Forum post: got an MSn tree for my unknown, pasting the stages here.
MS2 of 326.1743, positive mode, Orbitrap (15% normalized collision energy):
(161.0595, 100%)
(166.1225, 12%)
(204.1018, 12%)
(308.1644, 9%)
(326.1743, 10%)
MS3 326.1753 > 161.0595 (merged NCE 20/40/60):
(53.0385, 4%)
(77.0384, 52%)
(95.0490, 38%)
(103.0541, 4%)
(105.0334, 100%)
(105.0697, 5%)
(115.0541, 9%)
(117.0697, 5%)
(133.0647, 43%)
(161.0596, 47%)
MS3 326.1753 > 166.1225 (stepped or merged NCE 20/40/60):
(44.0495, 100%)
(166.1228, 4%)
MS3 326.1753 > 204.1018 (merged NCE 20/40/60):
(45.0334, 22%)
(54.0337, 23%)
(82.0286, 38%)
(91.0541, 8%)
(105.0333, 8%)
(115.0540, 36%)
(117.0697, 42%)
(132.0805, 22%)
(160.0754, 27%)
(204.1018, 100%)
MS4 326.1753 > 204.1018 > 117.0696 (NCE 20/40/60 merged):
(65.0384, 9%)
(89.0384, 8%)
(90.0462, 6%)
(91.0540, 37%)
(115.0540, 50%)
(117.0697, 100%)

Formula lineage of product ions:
C20H24NO3+ -(C10H15NO)-> C10H9O2+
C20H24NO3+ -(C10H8O2)-> C10H16NO+
C20H24NO3+ -(C8H10O)-> C12H14NO2+ -(C3H5NO2)-> C9H9+
{"adduct": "[M+H]+", "formula": "C20H23NO3", "smiles": "Cc1cccc(C)c1OCCNC(=O)CCC(=O)c1ccccc1", "name": "N-[2-(2,6-dimethylphenoxy)ethyl]-4-oxo-4-phenylbutanamide"}
